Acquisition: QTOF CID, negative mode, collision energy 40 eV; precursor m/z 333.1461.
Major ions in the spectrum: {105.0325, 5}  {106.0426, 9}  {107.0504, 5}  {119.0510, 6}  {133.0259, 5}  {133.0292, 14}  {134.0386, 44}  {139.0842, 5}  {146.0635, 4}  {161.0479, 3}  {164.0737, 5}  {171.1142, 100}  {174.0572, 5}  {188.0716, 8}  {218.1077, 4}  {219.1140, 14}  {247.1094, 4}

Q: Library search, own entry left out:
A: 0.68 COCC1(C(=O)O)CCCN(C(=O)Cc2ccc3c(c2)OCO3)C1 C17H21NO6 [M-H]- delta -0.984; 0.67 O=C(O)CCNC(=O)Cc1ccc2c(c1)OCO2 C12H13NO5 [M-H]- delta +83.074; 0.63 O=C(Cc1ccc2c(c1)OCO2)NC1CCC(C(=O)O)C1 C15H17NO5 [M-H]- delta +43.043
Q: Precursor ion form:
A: [M-H]-
Q: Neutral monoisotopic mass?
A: 334.1529
Q: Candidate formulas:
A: C17H22N2O5 (+1.5 ppm), C15H27O6P (-3.4 ppm), C20H24F2S (-9.9 ppm); 48 CHNOPSFCl formulas within 10 ppm
Q: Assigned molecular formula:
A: C17H22N2O5
Q: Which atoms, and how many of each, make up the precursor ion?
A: C17H21N2O5-
Q: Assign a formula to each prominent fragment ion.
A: 219.1140 C12H15N2O2-; 188.0716 C11H10NO2-; 171.1142 C8H15N2O2-; 164.0737 C9H10NO2-; 134.0386 C8H6O2-; 133.0292 C8H5O2-; 119.0510 C8H7O-; 106.0426 C7H6O-
Q: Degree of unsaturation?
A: 8
Q: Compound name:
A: 3-{4-[2-(1,3-dioxaindan-5-yl)acetyl]piperazin-1-yl}butanoic acid
Q: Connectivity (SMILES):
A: CC(CC(=O)O)N1CCN(C(=O)Cc2ccc3c(c2)OCO3)CC1
